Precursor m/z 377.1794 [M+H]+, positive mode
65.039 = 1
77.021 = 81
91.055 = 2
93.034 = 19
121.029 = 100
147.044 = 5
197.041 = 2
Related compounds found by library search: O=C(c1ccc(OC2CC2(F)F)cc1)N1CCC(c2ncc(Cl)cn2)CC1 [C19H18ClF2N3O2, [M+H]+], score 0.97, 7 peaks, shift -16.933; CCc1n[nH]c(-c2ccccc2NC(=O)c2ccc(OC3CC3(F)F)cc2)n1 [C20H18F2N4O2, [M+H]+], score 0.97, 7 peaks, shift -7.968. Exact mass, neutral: 376.1711. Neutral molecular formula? C19H22F2N4O2. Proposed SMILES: CCc1nc(C2CCN(C(=O)c3ccc(OC4CC4(F)F)cc3)CC2)n[nH]1. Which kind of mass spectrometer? Bruker timsTOF Pro 2. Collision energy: 60 eV. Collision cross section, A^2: 193.5.
